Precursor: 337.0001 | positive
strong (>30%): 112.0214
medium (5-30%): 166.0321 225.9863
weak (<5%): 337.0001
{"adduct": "[M+H]+", "formula": "C14H13BrN2OS", "smiles": "O=C(CCSc1ccccn1)Nc1ccc(Br)cc1", "instrument": "Orbitrap ID-X", "collision_energy": "NCE 20%"}
